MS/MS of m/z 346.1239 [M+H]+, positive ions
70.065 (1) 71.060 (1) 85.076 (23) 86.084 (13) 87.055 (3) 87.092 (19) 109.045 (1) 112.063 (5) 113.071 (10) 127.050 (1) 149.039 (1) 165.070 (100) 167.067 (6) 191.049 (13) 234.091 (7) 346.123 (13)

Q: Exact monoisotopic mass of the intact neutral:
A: 345.1159
Q: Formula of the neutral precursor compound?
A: C14H20FN3O4S
Q: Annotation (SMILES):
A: C1CN(S(C)(=O)=O)CCN1C(=O)NCCOc1ccc(F)cc1
Q: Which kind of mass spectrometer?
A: Bruker timsTOF Pro 2
Q: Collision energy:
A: stepped 20/40/60 eV
Q: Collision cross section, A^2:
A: 172.6
